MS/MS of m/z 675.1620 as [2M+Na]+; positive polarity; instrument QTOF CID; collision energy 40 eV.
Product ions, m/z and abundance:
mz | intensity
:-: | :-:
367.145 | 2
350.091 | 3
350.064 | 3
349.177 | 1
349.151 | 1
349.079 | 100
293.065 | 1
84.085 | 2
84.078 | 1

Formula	C15H13F3N2O3
Smiles	FC(F)(F)Oc1ccc2c(c1)CCCN2C(=O)c1cc(C)no1
Name	1-(3-methyl-1,2-oxazole-5-carbonyl)-6-(trifluoromethoxy)-1,2,3,4-tetrahydroquinoline
